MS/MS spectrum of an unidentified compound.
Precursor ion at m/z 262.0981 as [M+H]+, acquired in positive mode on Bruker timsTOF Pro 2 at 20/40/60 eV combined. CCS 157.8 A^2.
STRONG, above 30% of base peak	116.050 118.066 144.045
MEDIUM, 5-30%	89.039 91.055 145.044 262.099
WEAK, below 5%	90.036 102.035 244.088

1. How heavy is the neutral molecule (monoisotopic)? 261.0902
2. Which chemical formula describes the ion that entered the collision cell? C16H12N3O+
3. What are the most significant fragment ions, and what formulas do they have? 144.045 C9H6NO+; 118.066 C8H8N+; 116.050 C8H6N+; 90.036 C6H4N+
4. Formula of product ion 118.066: C8H8N+
5. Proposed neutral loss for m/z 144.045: C7H6N2
6. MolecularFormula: C16H11N3O
7. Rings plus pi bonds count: 13
8. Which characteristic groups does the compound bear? amide, nitrile, benzene ring, indole
9. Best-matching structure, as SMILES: N#Cc1ccccc1NC(=O)c1c[nH]c2ccccc12
